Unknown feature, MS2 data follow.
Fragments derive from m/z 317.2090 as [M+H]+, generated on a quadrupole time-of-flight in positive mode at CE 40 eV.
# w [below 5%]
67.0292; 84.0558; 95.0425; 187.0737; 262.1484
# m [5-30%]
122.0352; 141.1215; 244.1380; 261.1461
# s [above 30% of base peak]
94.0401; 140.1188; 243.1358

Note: [M+H]+ assumed; M = 317.2090 - 1.0073 = 316.2017 Da.
Of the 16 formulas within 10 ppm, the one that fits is C16H24N6O (+1.8 ppm, RDBE 8).
Here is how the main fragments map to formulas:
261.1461 C12H17N6O+, loss of butene (C4H8)
243.1358 C12H15N6+, loss of C4H10O
187.0737 C8H7N6+, loss of C8H18O
140.1188 C7H14N3+, loss of C9H11N3O
122.0352 C5H4N3O+, loss of C11H21N3
94.0401 C4H4N3+, loss of C12H21N3O
Our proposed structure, CC(C)(C)c1cc(NC(=O)c2nccnc2N)n(C(C)(C)C)n1, matches the formula C16H24N6O.
